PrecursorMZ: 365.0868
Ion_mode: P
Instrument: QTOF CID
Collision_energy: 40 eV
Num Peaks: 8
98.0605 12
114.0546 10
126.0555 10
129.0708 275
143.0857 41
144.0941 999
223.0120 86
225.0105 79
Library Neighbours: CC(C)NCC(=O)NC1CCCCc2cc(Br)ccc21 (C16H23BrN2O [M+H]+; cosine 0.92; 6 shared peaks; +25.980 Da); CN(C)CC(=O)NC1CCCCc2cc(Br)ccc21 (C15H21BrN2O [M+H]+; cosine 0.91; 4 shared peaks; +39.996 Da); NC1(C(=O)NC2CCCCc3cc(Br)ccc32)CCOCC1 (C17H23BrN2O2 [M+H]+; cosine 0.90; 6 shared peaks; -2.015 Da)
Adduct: [M+H]+
Formula: C17H21BrN2O2
Fragments: 223.0120 C11H12Br+; 144.0941 C11H12+; 129.0708 C10H9+
Smiles: CC1(C)Cc2c(Br)cccc2C1NC(=O)C1CCC(=O)NC1
